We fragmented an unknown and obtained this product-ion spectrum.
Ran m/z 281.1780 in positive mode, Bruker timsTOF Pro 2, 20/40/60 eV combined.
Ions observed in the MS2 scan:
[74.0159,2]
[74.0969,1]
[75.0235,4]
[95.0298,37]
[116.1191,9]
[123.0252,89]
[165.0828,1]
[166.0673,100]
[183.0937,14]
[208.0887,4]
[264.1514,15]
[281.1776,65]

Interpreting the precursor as [M+H]+ gives M = 281.1780 - 1.0073, i.e. 280.1707 Da.
formula_candidates=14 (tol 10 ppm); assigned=C14H21FN4O; error=+2.8 ppm; rdbe=6
Sub-formulas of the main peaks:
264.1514 C14H19FN3O+, loss of ammonia (H3N)
208.0887 C10H11FN3O+, loss of C4H11N
166.0673 C9H9FNO+, loss of C5H13N3
123.0252 C7H4FO+, loss of C7H18N4
116.1191 C5H14N3+, loss of C9H8FNO
95.0298 C6H4F+, loss of C8H18N4O
The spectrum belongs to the C14H21FN4O compound CC(C)CNC(N)=NCCNC(=O)c1ccc(F)cc1.
